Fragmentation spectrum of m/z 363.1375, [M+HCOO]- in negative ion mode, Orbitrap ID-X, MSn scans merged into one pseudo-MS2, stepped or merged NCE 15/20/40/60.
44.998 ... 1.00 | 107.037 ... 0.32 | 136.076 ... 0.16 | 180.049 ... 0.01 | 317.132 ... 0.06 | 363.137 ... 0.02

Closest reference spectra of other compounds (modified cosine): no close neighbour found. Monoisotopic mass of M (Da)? 318.1402. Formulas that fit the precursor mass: C17H22N2O2S (-2.8 ppm), C9H21ClF2N6O2 (+3.3 ppm), C17H19FN2O3 (+4.2 ppm); 25 CHNOPSFCl formulas within 5 ppm. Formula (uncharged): C17H22N2O2S. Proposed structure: CCOc1ccc(NC(=O)NCC(C)(C)c2ccsc2)cc1.
